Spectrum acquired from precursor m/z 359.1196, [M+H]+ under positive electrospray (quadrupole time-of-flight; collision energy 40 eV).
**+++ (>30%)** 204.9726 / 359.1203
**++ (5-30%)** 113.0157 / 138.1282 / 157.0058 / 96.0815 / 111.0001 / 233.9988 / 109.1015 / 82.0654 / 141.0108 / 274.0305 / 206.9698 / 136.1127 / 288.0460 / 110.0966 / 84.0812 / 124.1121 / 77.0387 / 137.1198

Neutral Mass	358.1118
Formula	C16H23ClN2O3S
Groups	methoxy, secondary amine, sulfonamide, benzene ring, piperidine, pyrrolidine, aryl chloride
Smiles	COc1ccc(Cl)cc1S(=O)(=O)N1CCCCC1C1CCNC1
